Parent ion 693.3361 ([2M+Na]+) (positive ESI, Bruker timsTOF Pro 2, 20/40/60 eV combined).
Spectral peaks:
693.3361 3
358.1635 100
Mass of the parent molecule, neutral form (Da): 335.1733
Molecular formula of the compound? C18H25NO5
What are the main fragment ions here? 358.1635 C18H25NNaO5+
